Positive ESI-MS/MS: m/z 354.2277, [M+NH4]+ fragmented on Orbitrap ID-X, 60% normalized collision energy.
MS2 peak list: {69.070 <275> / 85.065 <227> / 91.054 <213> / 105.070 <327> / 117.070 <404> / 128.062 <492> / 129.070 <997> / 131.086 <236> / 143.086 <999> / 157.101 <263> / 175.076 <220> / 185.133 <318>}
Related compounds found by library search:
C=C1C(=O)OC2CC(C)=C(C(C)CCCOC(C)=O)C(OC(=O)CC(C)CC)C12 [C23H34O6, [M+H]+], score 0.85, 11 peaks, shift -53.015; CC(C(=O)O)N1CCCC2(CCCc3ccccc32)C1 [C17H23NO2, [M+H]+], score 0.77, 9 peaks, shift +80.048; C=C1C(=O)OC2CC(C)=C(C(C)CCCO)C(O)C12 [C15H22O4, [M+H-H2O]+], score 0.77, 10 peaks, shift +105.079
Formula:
C19H28O5
Classification:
Lipids and lipid-like molecules > Prenol lipids > Terpene lactones
Biosynthetic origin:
Terpenoids; Sesquiterpenoids; Germacrane sesquiterpenoids
SMILES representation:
C=C1C(=O)OC2CC(C)=C(C(C)CCCO)C(OC(=O)C(C)C)C12
State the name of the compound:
6-O-Isobutyrylbritannilactone
Which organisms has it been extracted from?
Pentanema britannicum, Inula japonica
